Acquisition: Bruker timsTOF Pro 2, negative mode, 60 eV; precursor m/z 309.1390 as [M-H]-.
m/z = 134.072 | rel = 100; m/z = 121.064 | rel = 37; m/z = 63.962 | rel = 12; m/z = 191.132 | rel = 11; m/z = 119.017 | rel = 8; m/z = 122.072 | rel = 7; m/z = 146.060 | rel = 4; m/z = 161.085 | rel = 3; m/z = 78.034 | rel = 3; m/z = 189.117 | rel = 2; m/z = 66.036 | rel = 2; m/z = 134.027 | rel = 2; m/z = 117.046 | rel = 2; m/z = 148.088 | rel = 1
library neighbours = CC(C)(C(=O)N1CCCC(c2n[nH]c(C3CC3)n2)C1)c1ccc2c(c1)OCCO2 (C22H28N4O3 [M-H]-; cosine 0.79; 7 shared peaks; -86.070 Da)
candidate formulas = C14H22N4O2S (-0.2 ppm), C14H28ClO3P (-0.6 ppm), C19H19FN2O (-6.0 ppm), C13H27ClN2O2S (-6.1 ppm); 29 CHNOPSFCl formulas within 10 ppm
formula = C14H22N4O2S
precursor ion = C14H21N4O2S-
smiles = C1(c2nc(C3CCCN(S(=O)(=O)C4(C)CC4)C3)n[nH]2)CC1
